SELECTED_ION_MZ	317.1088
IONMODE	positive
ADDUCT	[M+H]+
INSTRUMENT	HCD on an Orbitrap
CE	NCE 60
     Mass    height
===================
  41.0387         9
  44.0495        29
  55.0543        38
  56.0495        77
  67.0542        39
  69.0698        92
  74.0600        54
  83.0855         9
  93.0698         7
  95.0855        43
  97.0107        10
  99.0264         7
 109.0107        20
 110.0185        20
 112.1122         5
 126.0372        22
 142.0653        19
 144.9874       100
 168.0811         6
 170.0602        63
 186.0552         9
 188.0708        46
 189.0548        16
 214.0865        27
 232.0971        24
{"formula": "C14H21ClN2O2S", "smiles": "CC1(C)CC(NC(=O)NCCc2ccc(Cl)s2)CCO1"}
